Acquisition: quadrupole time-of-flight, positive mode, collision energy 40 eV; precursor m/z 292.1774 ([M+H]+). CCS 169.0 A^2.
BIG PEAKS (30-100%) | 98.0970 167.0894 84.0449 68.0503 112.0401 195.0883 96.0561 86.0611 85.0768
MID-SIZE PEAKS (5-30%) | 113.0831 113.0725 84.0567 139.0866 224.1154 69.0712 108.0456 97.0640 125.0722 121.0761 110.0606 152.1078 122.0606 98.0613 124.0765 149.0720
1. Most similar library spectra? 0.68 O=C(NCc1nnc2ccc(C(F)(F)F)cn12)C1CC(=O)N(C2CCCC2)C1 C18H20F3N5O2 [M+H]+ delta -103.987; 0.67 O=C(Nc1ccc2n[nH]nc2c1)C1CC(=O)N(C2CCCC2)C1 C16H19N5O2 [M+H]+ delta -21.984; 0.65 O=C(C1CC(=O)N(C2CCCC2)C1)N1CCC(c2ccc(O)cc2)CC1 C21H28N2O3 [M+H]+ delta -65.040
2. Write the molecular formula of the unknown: C14H21N5O2
3. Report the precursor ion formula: C14H22N5O2+
4. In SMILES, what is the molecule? c1(CNC(=O)C2CC(=O)N(C3CCCC3)C2)cnnn1C
